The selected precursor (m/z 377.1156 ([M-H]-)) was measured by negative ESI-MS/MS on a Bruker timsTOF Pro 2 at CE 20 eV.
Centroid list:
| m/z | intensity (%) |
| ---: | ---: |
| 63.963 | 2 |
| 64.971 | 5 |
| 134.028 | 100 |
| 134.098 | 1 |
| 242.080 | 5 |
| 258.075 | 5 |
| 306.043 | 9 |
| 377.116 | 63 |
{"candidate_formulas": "C16H21F3N2O3S (+1.0 ppm), C27H16F2 (+2.3 ppm), C11H16F6N6O2 (-2.7 ppm); 139 CHNOPSFCl formulas within 10 ppm", "formula": "C16H21F3N2O3S", "smiles": "FC(F)(F)c1cc(C)cc(NC(=O)CCCS(=O)(=O)N2CCCC2)c1", "name": "N-[3-methyl-5-(trifluoromethyl)phenyl]-4-(pyrrolidine-1-sulfonyl)butanamide"}
